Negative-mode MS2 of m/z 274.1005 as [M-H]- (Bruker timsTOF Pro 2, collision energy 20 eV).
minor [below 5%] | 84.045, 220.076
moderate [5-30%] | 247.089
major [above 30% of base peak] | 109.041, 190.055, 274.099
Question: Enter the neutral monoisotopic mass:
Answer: 275.1070
Question: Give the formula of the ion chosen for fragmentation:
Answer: C14H13FN3O2-
Question: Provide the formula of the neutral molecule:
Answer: C14H14FN3O2
Question: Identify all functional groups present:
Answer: amide, benzene ring, aryl fluoride
Question: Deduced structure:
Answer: Cc1cc(F)cc(C(=O)NCc2nnc(C3CC3)o2)c1
Question: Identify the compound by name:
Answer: N-[(5-cyclopropyl-1,3,4-oxadiazol-2-yl)methyl]-3-fluoro-5-methylbenzamide
